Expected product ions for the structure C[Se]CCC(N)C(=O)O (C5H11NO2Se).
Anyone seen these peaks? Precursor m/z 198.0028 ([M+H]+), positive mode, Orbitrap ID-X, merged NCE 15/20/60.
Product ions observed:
(56.049) 61 (C3H6N+)
(74.023) 4 (C2H4NO2+)
(74.060) 4 (C3H8NO+)
(82.939) 16 (H3Se+)
(92.924) 4 (CHSe+)
(94.939) 6 (CH3Se+)
(102.055) 18 (C4H8NO2+)
(108.955) 48 (C2H5Se+)
(134.971) 11 (C4H7Se+)
(151.997) 47 (C4H10NSe+)
(180.976) 100 (C5H9O2Se+)
(198.003) 18 (C5H12NO2Se+)
